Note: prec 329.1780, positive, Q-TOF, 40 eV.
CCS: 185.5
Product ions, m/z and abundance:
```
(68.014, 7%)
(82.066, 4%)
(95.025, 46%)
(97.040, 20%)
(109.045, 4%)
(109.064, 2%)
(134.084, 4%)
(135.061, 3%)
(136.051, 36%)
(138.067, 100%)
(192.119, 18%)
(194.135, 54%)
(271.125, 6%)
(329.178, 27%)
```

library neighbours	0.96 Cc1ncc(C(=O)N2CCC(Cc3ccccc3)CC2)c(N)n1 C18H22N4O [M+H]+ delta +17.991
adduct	[M+H]+
formula	C18H21FN4O
precursor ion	C18H22FN4O+
smiles	Cc1ncc(C(=O)N2CCC(Cc3cccc(F)c3)CC2)c(N)n1
name	5-{4-[(3-fluorophenyl)methyl]piperidine-1-carbonyl}-2-methylpyrimidin-4-amine
